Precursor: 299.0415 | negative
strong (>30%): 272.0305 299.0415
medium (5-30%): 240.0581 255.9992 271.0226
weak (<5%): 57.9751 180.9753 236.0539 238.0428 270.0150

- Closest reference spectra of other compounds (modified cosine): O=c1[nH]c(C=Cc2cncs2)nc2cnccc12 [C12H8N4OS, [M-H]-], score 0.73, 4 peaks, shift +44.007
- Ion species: [M-H]-
- what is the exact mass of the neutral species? 300.0488
- Formula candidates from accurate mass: C16H13ClN2S (-0.1 ppm), C8H9ClN8O3 (+0.5 ppm), C11H16ClF2O3P (-2.0 ppm), C9H4F4N8 (-2.4 ppm), C12H11F2N2O3P (+4.1 ppm); 28 CHNOPSFCl formulas within 5 ppm
- What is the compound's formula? C16H13ClN2S
- Write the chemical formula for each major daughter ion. 272.0305 C15H11ClNS-; 271.0226 C15H10ClNS-; 270.0150 C15H9ClNS-; 255.9992 C14H7ClNS-; 240.0581 C15H11ClN-; 238.0428 C15H9ClN-; 180.9753 C8H4ClNS-; 57.9751 CNS-
- Neutral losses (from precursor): CHN (hydrogen cyanide) to 272.0305
- Output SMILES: Cc1ccccc1C1=NCC(=S)Nc2ccc(Cl)cc21
- MS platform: Orbitrap ID-X
- Collision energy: stepped or merged NCE 20/30/60
